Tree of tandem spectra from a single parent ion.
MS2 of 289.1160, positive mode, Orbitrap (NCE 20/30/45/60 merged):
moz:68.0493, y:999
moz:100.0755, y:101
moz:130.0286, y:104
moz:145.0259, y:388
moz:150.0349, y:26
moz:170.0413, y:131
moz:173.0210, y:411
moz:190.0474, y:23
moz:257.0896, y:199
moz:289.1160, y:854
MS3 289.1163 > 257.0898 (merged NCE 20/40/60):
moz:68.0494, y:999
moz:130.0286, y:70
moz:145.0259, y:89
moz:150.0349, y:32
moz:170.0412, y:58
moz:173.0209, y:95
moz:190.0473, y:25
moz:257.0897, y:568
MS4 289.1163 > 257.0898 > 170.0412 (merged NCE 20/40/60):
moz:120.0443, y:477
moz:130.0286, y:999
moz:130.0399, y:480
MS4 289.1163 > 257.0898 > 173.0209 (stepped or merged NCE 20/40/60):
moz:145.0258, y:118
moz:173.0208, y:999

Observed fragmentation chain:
C13H16F3N2O2+ -(CH4O)-> C12H12F3N2O+ -(C4H6FN)-> C8H6F2NO+
C13H16F3N2O2+ -(CH4O)-> C12H12F3N2O+ -(C4H8N2)-> C8H4F3O+
Which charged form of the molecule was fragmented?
[M+H]+
Which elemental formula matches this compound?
C13H15F3N2O2
Molecular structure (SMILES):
COC1CNCC1NC(=O)c1ccccc1C(F)(F)F
